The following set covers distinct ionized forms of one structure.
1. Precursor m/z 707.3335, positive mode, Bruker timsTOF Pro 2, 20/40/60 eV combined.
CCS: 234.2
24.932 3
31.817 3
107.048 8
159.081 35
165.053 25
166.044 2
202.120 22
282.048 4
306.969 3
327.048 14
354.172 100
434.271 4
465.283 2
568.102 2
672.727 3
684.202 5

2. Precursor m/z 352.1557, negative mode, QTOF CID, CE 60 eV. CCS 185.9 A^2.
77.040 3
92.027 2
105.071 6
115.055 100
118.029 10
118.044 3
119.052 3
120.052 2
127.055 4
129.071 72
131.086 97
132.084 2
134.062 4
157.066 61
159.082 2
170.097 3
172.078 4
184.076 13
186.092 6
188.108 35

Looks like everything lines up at 353.1631 from 707.3335 as [2M+H]+, 353.1630 from 352.1557 as [M-H]- neutral.
{"formula": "C21H23NO4", "fragments": "from the [M-H]- precursor, 188.108 C12H14NO-, 157.066 C11H9O-, 131.086 C10H11-, 129.071 C10H9-, 115.055 C9H7-", "smiles": "Cc1ccccc1C1CC1C(=O)N(C)Cc1ccc(OCC(=O)O)cc1"}
